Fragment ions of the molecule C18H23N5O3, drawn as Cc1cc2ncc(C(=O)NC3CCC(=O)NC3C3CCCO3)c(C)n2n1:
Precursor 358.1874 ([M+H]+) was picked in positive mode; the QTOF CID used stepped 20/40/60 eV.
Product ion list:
Abundant: m/z 174.066 [C9H8N3O+]
Less abundant: m/z 108.056	146.072 [C8H8N3+]	358.188 [C18H24N5O3+]
Low abundance: m/z 105.045 [C6H5N2+]	119.061 [C7H7N2+]	133.040 [C7H5N2O+]	147.056 [C8H7N2O+]
Collision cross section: 193.4
